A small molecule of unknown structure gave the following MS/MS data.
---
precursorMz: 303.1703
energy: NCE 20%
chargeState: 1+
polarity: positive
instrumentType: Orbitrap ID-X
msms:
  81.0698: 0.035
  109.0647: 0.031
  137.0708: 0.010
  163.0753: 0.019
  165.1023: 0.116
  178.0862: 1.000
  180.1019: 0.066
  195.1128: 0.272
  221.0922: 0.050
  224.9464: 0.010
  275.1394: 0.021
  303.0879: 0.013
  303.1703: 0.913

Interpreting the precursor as [M+H]+ gives M = 303.1703 - 1.0073, i.e. 302.1630 Da.
5 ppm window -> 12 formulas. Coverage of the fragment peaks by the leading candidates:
C17H22N2O3 -0.1 ppm, 99%
C8H24FN6O3P -0.4 ppm, 95%
C11H23N6O2P +3.4 ppm, 95%
C14H23FN2O4 -3.8 ppm, 33%
Since C17H22N2O3 explains more fragment intensity than any rival, it was chosen (-0.1 ppm, RDBE 8).
Explained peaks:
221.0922 C11H13N2O3+, loss of C6H10
195.1128 C10H15N2O2+, loss of C7H8O
180.1019 C10H14NO2+, loss of C7H9NO
178.0862 C10H12NO2+, loss of C7H11NO
165.1023 C9H13N2O+, loss of C8H10O2
109.0647 C7H9O+, loss of C10H14N2O2
81.0698 C6H9+, loss of C11H14N2O3
Bond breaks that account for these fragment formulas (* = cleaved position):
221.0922 *C(=O)NN=C(C)c1ccc(OC)cc1OC
195.1128 *NN=C(C)c1ccc(OC)cc1OC
180.1019 *N=C(C)c1ccc(OC)cc1OC
178.0862 *N=C(C)c1ccc(OC)cc1OC
Compound: COc1ccc(C(C)=NNC(=O)C2CC23CCC3)c(OC)c1; Formula: C17H22N2O3
